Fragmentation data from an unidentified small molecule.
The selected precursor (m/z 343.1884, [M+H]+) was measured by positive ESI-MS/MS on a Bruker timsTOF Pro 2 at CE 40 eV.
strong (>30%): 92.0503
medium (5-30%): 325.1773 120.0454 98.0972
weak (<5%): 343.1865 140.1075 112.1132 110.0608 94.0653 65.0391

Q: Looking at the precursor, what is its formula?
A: C17H23N6O2+
Q: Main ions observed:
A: 325.1773 C17H21N6O+, 98.0972 C6H12N+, 92.0503 C6H6N+
Q: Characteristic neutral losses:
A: H2O (water) to 325.1773
Q: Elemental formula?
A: C17H22N6O2
Q: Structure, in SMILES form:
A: Cc1cccc(C(=O)Nc2ncn(CC(=O)N3CCCCCC3)n2)n1
